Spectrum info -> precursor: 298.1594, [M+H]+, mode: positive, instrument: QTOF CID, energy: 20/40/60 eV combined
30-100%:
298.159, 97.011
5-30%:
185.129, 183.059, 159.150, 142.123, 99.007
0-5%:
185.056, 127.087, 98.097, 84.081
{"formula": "C14H23N3O2S", "smiles": "c1(CNC(=O)NCCN2CC(C)OC(C)C2)cccs1"}
